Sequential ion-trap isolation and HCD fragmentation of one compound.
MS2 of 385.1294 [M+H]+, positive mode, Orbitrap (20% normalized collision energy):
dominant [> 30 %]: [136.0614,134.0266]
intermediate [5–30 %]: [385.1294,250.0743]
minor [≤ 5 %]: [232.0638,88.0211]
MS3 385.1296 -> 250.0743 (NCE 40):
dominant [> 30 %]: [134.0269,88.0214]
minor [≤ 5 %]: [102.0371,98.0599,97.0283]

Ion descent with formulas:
C14H21N6O5S+ -(C5H5N5)-> C9H16NO5S+
Give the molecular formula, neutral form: C14H20N6O5S
What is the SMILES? Nc1ncnc2c1ncn2C1OC(CSCCC(N)C(=O)O)C(O)C1O
Common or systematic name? S-adenosylhomocysteine
Known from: Homo sapiens, Arabidopsis thaliana
